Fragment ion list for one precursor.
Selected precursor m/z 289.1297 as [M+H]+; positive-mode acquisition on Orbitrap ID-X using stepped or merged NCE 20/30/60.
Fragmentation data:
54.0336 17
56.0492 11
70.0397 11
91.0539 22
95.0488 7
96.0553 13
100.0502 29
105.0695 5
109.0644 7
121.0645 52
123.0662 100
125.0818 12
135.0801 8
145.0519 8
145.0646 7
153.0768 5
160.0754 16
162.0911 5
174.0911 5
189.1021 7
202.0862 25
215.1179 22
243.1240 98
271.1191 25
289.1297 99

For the [M+H]+ case the neutral comes to 289.1297 - 1.0073 = 288.1224 Da.
14 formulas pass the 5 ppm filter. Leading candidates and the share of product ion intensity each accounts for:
C14H16N4O3 +0.6 ppm, 100%
C11H17FN4O4 -3.3 ppm, 93%
C9H17ClN8O +3.6 ppm, 70%
C8H17N8O2P +4.2 ppm, 72%
In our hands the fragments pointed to C14H16N4O3: +0.6 ppm, RDBE 9.
Fragments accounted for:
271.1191 C14H15N4O2+, loss of water (H2O)
243.1240 C13H15N4O+, loss of CH2O2
202.0862 C12H12NO2+, loss of C2H5N3O
123.0662 C5H7N4+, loss of C9H10O3
121.0645 C8H9O+, loss of C6H8N4O2
91.0539 C7H7+, loss of C7H10N4O3; benzyl/tropylium
54.0336 C3H4N+, loss of C11H13N3O3
Match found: C14H16N4O3 / COc1cccc(C(O)C(=O)N2CCn3cnnc3C2)c1
